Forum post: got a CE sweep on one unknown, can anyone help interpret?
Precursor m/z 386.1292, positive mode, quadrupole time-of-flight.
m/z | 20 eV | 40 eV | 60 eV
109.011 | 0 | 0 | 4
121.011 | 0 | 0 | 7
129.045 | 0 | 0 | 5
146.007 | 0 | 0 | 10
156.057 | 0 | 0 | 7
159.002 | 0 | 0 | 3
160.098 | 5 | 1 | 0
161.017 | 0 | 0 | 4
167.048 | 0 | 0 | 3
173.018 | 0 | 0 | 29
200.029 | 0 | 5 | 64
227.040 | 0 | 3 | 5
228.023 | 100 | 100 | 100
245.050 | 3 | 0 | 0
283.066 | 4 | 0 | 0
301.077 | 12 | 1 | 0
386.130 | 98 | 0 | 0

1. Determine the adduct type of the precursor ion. [M+H]+
2. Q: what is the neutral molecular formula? C18H19N5O3S
3. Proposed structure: CC(C)NC(=O)OC1CN(C(=O)c2cnn3c(-c4cccs4)ccnc23)C1
